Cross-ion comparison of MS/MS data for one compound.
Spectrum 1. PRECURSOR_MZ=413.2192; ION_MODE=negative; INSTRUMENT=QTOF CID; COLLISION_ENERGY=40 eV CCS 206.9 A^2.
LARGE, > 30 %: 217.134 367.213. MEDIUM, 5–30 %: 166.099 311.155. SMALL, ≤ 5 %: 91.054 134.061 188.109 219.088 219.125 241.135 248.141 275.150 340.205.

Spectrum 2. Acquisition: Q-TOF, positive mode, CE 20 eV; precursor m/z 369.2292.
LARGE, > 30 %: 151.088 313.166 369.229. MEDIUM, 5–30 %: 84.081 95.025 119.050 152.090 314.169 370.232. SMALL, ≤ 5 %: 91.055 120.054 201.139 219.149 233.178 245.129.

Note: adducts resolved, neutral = 368.2210 from 413.2192 as [M+HCOO]-; 368.2219 from 369.2292 as [M+H]+.
{"formula": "C21H28N4O2", "fragments": "from the [M+H]+ precursor, 313.166 C17H21N4O2+; 151.088 C8H11N2O+; 119.050 C8H7O+; 95.025 C4H3N2O+; 84.081 C5H10N+", "smiles": "Cc1ccccc1C(=O)NC1CCN(C(=O)c2cnn(C(C)(C)C)c2)CC1"}
